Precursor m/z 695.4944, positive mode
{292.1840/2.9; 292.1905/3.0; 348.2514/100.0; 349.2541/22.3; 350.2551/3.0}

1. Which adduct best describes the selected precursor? [2M+H]+
2. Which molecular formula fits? C17H29N7O
3. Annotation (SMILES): CCCCn1nnnc1CNC(=O)c1cc(C(C)C)n(C(C)(C)C)n1
4. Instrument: Bruker timsTOF Pro 2
5. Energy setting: 20 eV
6. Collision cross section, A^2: 266.9
